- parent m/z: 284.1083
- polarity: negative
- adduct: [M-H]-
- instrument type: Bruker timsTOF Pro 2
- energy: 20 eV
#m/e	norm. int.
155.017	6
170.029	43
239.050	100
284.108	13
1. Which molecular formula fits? C12H19N3O3S
2. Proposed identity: 3,3-dimethyl-1-[2-(2-methylbenzenesulfonamido)ethyl]urea
3. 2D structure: Cc1ccccc1S(=O)(=O)NCCNC(=O)N(C)C
